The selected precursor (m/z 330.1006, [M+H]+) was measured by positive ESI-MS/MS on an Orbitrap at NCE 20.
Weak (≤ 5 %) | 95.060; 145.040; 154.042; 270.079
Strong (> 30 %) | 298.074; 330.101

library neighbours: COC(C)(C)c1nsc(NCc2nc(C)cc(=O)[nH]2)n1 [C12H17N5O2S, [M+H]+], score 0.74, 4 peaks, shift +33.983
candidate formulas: C10H15F4N5OS (-0.1 ppm), C17H16ClN3O2 (+0.7 ppm), C14H17ClFN3O3 (-2.8 ppm), C12H17Cl2N7 (+3.3 ppm), C7H16F5N5O2S (-3.5 ppm); 29 CHNOPSFCl formulas within 5 ppm
formula: C17H16ClN3O2
smiles: COC(CNc1cc(=O)n2ccccc2n1)c1ccccc1Cl
name: 2-{[2-(2-chlorophenyl)-2-methoxyethyl]amino}-4H-pyrido[1,2-a]pyrimidin-4-one
